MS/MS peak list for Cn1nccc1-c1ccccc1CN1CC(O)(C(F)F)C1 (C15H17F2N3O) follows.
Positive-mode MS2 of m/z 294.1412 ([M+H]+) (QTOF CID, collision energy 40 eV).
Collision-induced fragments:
strong (>30%): m/z 171.092 [C11H11N2+], 144.081 [C10H10N+], 115.055 [C9H7+]
medium (5-30%): m/z 143.073 [C10H9N+], 130.065 [C9H8N+], 156.068 [C10H8N2+], 142.065 [C10H8N+], 103.055 [C8H7+], 154.065 [C11H8N+], 128.060, 155.062, 140.050 [C10H6N+], 117.070 [C9H9+], 127.055
weak (<5%): m/z 170.084 [C11H10N2+]
